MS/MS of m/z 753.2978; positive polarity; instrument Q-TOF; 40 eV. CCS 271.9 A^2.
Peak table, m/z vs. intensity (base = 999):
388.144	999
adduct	[2M+Na]+
formula	C21H20FN3O2
fragments	388.144 C21H20FN3NaO2+
